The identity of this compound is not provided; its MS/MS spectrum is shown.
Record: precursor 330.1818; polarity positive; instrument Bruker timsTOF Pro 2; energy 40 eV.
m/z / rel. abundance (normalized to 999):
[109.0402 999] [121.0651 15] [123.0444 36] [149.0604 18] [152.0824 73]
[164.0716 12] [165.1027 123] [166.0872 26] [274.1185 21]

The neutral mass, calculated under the [M+H]+ assumption, is 330.1818 - 1.0073 = 329.1745 Da.
Accurate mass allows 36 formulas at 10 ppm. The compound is C18H23N3O3 (+1.8 ppm, 9 rings plus double bonds).
The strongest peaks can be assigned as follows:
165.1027 C9H13N2O+, loss of C9H11NO2
152.0824 C7H10N3O+, loss of C11H14O2
123.0444 C7H7O2+, loss of C11H17N3O
109.0402 C5H5N2O+, loss of C13H19NO2
Correct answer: CCC(C)n1ncc(C(=O)N2CCOc3cc(O)ccc3C2)c1C with formula C18H23N3O3
